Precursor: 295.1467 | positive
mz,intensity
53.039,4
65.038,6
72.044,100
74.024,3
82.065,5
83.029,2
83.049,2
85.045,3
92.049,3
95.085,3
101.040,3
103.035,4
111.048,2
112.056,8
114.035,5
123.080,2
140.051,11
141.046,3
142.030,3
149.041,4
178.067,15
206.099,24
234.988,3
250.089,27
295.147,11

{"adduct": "[M+H]+", "neutral_mass": "294.1391", "formula": "C12H20F2N2O4", "fragments": "250.089 C10H14F2NO4+; 206.099 C9H14F2NO2+; 178.067 C7H10F2NO2+; 72.044 C3H6NO+; 65.038 C5H5+", "neutral_losses": "C2H7N (dimethylamine or ethylamine) to 250.089", "smiles": "CCOC(=O)C(F)(F)C1(O)CCN(C(=O)N(C)C)CC1", "instrument": "Orbitrap ID-X, MSn scans merged into one pseudo-MS2", "collision_energy": "NCE 20/30/40/60 merged"}
